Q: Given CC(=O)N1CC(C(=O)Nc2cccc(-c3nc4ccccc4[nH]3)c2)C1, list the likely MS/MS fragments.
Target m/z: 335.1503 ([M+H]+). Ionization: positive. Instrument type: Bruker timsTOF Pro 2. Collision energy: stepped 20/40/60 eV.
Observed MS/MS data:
#mass/charge|I|Ion
182.085|13|
193.077|8|C13H9N2+
209.096|11|
210.104|27|C13H12N3+
222.104|10|C14H12N3+
264.114|100|C16H14N3O+
335.151|98|C19H19N4O2+
